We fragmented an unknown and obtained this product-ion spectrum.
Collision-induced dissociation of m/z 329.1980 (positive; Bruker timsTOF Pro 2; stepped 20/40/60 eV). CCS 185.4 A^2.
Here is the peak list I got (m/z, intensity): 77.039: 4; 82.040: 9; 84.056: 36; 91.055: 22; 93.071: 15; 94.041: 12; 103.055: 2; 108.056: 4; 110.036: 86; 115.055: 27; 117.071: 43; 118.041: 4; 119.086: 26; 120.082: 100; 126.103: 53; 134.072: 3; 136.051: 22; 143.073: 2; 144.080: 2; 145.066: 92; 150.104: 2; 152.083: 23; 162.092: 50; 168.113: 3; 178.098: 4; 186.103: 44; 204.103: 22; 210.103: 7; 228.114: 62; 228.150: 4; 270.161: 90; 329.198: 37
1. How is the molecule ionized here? [M+H]+
2. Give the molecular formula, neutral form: C18H24N4O2
3. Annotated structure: CC(=O)NC(CC(=O)Nc1ccnn1C(C)C)c1ccc(C)cc1
